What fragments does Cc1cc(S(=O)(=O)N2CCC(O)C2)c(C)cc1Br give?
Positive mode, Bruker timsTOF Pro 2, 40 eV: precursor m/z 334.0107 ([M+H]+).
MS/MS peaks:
78.0473: 0.070
86.0601: 0.077 C4H8NO+
103.0544: 0.251 C8H7+
104.0622: 1.000 C8H8+
182.9811: 0.809 C8H8Br+
CCS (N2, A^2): 163.0
